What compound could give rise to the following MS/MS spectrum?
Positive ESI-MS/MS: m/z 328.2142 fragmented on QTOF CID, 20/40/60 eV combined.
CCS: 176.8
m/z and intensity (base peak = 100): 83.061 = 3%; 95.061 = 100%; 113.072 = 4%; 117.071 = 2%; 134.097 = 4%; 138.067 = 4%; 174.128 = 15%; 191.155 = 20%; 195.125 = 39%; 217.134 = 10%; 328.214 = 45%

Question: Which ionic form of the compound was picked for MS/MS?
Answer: [M+H]+
Question: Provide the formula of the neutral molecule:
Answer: C18H25N5O
Question: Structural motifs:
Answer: tertiary amine; urea; benzene ring; pyrazole
Question: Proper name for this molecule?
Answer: 3-[(1-methyl-1H-pyrazol-5-yl)methyl]-1-[2-(1,2,3,4-tetrahydroisoquinolin-2-yl)propyl]urea
Question: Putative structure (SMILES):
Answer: CC(CNC(=O)NCc1ccnn1C)N1CCc2ccccc2C1
